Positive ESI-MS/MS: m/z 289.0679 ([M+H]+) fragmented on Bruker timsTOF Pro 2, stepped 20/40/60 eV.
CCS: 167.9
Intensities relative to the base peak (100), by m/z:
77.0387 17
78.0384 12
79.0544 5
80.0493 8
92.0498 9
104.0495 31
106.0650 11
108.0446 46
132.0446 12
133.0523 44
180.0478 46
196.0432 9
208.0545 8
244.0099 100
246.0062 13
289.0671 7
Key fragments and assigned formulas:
244.0099 C9H10NO3S2+; 180.0478 C9H10NOS+; 133.0523 C8H7NO+
Elemental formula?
C11H16N2O3S2
Double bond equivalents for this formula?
5
SMILES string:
c1cc(S(=O)(=O)N(C)C)ccc1NC(=O)CSC
